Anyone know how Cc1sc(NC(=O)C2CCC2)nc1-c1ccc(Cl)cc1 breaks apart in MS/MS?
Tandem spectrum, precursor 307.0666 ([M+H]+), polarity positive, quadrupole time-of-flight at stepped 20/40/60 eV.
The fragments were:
>30%: 307.067; 225.025
5-30%: 190.057; 148.035; 147.027
<5%: 189.049; 183.000; 163.046; 157.077; 139.032; 131.074; 130.066; 115.055
Ion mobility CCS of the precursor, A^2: 175.6
